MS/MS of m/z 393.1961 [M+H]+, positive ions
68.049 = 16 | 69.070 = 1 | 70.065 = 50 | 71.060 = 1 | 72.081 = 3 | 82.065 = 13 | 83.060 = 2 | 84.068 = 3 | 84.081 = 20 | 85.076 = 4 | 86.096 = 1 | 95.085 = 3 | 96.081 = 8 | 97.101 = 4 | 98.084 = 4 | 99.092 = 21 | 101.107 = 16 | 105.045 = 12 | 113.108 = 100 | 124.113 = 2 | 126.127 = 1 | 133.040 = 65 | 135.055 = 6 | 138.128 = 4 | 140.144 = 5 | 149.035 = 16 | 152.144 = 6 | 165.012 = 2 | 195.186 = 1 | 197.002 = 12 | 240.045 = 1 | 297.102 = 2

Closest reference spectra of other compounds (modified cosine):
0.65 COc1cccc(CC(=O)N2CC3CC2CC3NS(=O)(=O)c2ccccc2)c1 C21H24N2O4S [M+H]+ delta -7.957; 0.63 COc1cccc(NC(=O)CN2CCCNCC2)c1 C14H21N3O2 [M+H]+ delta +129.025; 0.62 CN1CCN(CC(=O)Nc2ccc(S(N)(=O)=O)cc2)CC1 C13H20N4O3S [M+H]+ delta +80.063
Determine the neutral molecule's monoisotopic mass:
392.1882
Candidate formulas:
C19H28N4O3S (+1.6 ppm), C16H29ClF4N2O2 (+8.8 ppm), C16H30ClFN6S (-9.4 ppm); 85 CHNOPSFCl formulas within 10 ppm
Which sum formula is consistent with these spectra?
C19H28N4O3S
Precursor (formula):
C19H29N4O3S+
Fragment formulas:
133.040 C7H5N2O+, 113.108 C6H13N2+, 99.092 C5H11N2+, 84.081 C5H10N+, 70.065 C4H8N+
SMILES:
O=c1[nH]c2ccc(S(=O)(=O)N3CCCN(CC4CCCCC4)CC3)cc2[nH]1
Proposed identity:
5-{[4-(cyclohexylmethyl)-1,4-diazepan-1-yl]sulfonyl}-2,3-dihydro-1H-1,3-benzodiazol-2-one
Instrument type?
Bruker timsTOF Pro 2
Which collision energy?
60 eV
CCS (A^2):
198.5
